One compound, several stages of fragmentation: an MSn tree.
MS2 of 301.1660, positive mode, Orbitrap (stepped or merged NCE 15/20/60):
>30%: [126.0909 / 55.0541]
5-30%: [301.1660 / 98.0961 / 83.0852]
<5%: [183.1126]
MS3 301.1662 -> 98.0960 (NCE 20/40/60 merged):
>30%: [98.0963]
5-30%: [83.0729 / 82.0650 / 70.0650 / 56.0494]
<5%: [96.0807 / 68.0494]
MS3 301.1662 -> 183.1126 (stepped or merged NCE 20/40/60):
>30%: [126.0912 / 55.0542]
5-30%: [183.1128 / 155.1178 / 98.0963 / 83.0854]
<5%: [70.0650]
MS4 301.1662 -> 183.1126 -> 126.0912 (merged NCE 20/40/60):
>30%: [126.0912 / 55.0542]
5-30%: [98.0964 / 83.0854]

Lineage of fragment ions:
C16H21N4O2+ -(C10H9N3O2)-> C6H12N+
1. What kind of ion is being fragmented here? [M+H]+
2. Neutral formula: C16H20N4O2
3. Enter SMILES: O=C(NCc1nc(-c2ccccc2)no1)N1CCCCCC1
